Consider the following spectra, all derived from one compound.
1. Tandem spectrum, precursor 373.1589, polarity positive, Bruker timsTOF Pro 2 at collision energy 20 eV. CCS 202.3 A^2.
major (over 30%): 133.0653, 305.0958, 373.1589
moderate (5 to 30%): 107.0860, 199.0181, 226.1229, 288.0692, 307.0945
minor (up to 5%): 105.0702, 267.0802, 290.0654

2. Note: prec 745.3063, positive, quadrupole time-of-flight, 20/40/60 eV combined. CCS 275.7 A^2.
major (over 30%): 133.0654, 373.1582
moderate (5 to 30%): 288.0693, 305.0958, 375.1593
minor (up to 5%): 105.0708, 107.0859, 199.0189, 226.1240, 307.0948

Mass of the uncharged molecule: 372.1516 from 373.1589 as [M+H]+, 372.1495 from 745.3063 as [2M+H]+.
Give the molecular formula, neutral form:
C20H24N2O3S
Interpreted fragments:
from the [2M+H]+ precursor, 373.1582 C20H25N2O3S+, 288.0693 C15H14NO3S+, 226.1240 C15H16NO+, 133.0654 C9H9O+
Structure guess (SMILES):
Cc1ccc(C)c(C(=O)Nc2ccc(S(=O)(=O)NC3CCCC3)cc2)c1
